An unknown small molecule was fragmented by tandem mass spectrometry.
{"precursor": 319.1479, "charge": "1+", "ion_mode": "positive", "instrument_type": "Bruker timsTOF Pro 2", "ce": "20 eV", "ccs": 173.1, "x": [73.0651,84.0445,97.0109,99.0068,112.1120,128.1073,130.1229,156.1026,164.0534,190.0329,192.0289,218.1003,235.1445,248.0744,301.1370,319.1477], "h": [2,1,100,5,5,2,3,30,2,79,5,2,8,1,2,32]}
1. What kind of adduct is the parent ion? [M+H]+
2. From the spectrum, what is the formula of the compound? C17H22N2O2S
3. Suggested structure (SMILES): CC1CN(C(=O)c2cccn2Cc2cccs2)CC(C)(C)O1
